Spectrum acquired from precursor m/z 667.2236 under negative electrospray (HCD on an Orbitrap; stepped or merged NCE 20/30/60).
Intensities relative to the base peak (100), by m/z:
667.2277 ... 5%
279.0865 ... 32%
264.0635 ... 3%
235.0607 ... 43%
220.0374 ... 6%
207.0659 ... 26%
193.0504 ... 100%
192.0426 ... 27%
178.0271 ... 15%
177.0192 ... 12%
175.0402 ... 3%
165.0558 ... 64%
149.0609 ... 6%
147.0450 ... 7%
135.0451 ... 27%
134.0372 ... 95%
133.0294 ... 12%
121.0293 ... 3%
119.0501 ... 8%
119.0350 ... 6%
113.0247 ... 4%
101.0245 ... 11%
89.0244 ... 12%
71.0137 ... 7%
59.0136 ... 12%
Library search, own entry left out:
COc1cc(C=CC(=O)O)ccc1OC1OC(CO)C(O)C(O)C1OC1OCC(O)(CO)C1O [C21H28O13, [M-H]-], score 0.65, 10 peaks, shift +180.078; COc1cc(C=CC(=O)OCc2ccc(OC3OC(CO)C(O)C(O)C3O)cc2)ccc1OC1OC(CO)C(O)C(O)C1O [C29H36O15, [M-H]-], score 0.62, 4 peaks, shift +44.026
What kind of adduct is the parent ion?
[M-H]-
Q: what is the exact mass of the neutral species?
668.2316
Elemental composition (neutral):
C31H40O16
What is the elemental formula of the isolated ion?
C31H39O16-
Fingerprint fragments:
59.0136 = acetate or sugar cross-ring ion
What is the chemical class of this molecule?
Lipids and lipid-like molecules > Prenol lipids > Terpene glycosides
Output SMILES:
OC1C(OC2C=C(CO)C3C(OC4OC(CO)C(O)C(O)C4O)OC=CC23)OC(C)C(OC(=O)C=Cc2ccc(OC)c(O)c2)C1O
Name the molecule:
Scropheanoside I
